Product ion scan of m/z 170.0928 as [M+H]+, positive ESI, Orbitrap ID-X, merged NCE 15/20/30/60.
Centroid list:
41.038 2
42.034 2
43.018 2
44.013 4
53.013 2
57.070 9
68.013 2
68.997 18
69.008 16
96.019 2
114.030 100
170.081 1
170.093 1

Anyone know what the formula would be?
C7H11N3O2
2D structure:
c1(C(=O)O)cn(C(C)(C)C)nn1
